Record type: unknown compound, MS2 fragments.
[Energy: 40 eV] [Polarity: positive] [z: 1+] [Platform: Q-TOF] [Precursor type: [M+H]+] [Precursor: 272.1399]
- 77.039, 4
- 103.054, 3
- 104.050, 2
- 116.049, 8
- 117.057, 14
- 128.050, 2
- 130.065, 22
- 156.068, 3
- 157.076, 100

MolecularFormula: C15H17N3O2
Give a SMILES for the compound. c1(CN2CCC(C(=O)O)C2)ccn(-c2ccccc2)n1
